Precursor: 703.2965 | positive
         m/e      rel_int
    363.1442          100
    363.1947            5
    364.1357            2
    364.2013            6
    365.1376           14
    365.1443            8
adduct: [2M+Na]+
formula: C18H20N4O3
instrument: Bruker timsTOF Pro 2
collision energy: stepped 20/40/60 eV
ccs: 262.2
